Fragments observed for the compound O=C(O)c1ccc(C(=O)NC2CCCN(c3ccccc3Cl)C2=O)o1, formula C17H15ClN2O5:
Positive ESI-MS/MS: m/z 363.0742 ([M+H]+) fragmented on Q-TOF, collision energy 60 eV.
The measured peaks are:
m/z 95.014 (10.5) C5H3O2+; 111.001 (24.8) C6H4Cl+; 117.058 (4.2) C8H7N+; 130.066 (7.9) C9H8N+; 138.011 (88.7) C7H5ClN+; 139.004 (57.4); 140.027 (13.9) C7H7ClN+; 143.074 (3.2) C10H9N+; 144.082 (6.8) C10H10N+; 145.088 (5.1); 164.027 (2.5) C9H7ClN+; 178.042 (8.9) C10H9ClN+; 180.058 (100.0) C10H11ClN+
